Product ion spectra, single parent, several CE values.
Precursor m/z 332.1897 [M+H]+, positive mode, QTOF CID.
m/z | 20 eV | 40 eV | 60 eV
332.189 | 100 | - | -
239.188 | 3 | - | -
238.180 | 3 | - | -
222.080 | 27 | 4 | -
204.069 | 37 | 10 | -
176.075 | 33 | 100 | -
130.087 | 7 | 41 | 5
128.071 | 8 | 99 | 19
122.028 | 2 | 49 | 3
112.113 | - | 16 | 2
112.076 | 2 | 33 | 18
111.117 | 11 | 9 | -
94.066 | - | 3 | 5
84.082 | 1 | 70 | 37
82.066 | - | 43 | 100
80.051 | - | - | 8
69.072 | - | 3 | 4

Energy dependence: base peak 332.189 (C16H30NO4S+) at low CE -> 82.066 (C5H8N+) at high CE.
Predicted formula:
C16H29NO4S
Report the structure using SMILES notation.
O(C(=O)C1CCN(S(=O)(=O)CC)CC1)C1CCCCC1CC
What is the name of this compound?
2-ethylcyclohexyl 1-(ethanesulfonyl)piperidine-4-carboxylate
